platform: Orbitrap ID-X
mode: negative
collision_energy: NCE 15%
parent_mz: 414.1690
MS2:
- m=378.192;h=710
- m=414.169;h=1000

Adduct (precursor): [M+Cl]-. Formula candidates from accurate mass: C14H30FN7S2 (+2.1 ppm), C15H30ClN5O4 (+2.5 ppm), C17H30FNO7 (-2.7 ppm), C21H25N5O2 (-3.2 ppm), C12H27FN9O2P (-3.5 ppm); 23 CHNOPSFCl formulas within 5 ppm. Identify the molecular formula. C21H25N5O2. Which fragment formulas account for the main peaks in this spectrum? 378.192 C21H24N5O2-. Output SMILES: C(C(=O)NC1CC(Cn2ccnc2-c2ccccc2)CC1O)c1cc(C)[nH]n1.
